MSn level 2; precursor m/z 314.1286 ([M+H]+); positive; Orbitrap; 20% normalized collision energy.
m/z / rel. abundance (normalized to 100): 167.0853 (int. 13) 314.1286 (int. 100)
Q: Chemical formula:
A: C20H15N3O
Q: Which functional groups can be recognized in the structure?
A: ketone, benzene ring
Q: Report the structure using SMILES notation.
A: O=C(Cn1nnc2ccccc21)c1ccc(-c2ccccc2)cc1
